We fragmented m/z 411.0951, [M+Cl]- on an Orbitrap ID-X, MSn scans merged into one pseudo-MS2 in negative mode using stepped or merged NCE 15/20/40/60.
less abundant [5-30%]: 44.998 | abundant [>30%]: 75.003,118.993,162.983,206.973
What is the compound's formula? C19H21FN2O3S. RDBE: 10. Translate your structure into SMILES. C1CC(C(=O)NCc2ccccc2)CCN1S(=O)(=O)c1ccccc1F.
